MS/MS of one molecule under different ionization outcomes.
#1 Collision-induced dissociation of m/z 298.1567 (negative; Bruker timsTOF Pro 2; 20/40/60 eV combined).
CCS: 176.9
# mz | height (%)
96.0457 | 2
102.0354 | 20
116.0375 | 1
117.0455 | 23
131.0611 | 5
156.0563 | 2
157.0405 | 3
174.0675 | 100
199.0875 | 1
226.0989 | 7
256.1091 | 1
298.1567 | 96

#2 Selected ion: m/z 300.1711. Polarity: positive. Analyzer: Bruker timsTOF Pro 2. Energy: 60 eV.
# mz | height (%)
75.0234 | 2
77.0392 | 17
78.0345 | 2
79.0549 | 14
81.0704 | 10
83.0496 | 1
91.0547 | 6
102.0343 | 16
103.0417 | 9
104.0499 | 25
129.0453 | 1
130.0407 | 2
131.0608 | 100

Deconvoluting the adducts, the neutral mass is 299.1640 from 298.1567 as [M-H]-, 299.1638 from 300.1711 as [M+H]+.
formula: C17H21N3O2
fragments: from the [M+H]+ precursor, 131.0608 C8H7N2+, 104.0499 C7H6N+, 102.0343 C7H4N+, 79.0549 C6H7+, 77.0392 C6H5+
smiles: C=CCC1(NC(=O)CNc2ccc(C#N)cc2)CCOCC1
